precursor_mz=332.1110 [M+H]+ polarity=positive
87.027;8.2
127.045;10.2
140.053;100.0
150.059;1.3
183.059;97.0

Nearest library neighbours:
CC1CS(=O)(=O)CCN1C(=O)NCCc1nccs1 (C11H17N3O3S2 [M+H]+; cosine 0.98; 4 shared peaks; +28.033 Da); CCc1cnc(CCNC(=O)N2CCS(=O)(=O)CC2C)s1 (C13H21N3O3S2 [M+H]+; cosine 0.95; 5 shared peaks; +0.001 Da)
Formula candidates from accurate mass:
C18H18FNO2S (-1.5 ppm), C13H21N3O3S2 (+3.9 ppm), C8H13F4N7O3 (+6.4 ppm), C14H14FN7S (+6.6 ppm), C12H20F3NO4S (-8.4 ppm); 64 CHNOPSFCl formulas within 10 ppm
Formula:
C13H21N3O3S2
RDBE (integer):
5
Structure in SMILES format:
s1c(CCNC(=O)N2CCS(=O)(=O)CC2C)nc(C)c1C
Instrument:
Bruker timsTOF Pro 2
Which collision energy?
40 eV
